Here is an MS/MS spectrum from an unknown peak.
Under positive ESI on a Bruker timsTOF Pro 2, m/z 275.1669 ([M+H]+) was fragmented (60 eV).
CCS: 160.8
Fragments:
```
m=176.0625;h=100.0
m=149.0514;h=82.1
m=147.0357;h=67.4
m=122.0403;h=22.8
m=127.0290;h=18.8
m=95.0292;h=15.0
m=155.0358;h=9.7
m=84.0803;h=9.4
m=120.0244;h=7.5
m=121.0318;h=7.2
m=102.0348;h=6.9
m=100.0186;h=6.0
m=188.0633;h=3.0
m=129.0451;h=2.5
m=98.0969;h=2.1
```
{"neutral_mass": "274.1594", "precursor_ion": "C15H20FN4+", "fragments": "176.0625 C9H7FN3+, 149.0514 C8H6FN2+, 147.0357 C8H4FN2+", "diagnostic_ions": "84.0803 = tetrahydropyridinium (piperidine type)", "formula": "C15H19FN4", "groups": "tertiary amine; aniline nitrogen; benzene ring; piperidine; pyrimidine; aryl fluoride", "smiles": "CN(C)C1CCN(c2ncnc3cccc(F)c23)CC1"}
